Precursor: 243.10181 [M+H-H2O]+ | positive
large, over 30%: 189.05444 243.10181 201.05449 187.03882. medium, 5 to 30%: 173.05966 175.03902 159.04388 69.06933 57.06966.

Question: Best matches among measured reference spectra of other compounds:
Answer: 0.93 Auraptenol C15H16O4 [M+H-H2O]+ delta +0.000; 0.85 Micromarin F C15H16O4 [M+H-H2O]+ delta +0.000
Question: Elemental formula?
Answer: C15H16O4
Question: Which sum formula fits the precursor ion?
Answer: C15H15O3+
Question: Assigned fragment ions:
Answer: 201.05449 C12H9O3+, 189.05444 C11H9O3+, 187.03882 C11H7O3+, 175.03902 C10H7O3+, 173.05966 C11H9O2+, 159.04388 C10H7O2+, 69.06933 C5H9+, 57.06966 C4H9+
Question: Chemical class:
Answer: Phenylpropanoids and polyketides > Coumarins and derivatives
Question: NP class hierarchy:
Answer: Shikimates and Phenylpropanoids > Coumarins
Question: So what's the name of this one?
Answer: Meranzin
Question: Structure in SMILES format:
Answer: COc1ccc2ccc(=O)oc2c1CC1OC1(C)C
Question: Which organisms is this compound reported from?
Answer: Murraya gleniei, Murraya paniculata and 3 more
Question: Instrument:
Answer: Orbitrap ID-X
Question: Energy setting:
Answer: NCE 20
